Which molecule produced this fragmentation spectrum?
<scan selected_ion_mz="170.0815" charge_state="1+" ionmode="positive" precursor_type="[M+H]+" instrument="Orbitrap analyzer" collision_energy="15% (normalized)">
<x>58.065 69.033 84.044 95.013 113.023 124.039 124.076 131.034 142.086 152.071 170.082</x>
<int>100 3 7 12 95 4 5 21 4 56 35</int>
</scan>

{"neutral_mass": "169.0739", "precursor_ion": "C8H12NO3+", "fragments": "152.071 C8H10NO2+; 142.086 C7H12NO2+; 124.076 C7H10NO+; 124.039 C6H6NO2+; 113.023 C5H5O3+; 95.013 C5H3O2+; 84.044 C4H6NO+; 58.065 C3H8N+", "neutral_losses": "H2O (water) to 152.071; CO (carbon monoxide) to 142.086; CH2O2 (formic acid (or H2O + CO)) to 124.076", "formula": "C8H11NO3", "rdbe": "4", "smiles": "C1CC1(C(=O)O)C(=O)NC1CC1"}
